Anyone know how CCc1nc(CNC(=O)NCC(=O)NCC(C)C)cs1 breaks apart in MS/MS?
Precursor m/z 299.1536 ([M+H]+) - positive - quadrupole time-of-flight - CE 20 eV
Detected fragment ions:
{"m_z": [126.038, 131.119, 143.065, 157.098, 169.043, 198.072, 226.065, 299.155],
 "relInt": [381, 999, 356, 56, 842, 84, 237, 53],
 "ann": ["C6H8NS+", "C6H15N2O+", "C6H11N2S+", "C7H13N2O2+", "C7H9N2OS+", "C8H12N3OS+", "C9H12N3O2S+", "C13H23N4O2S+"]}
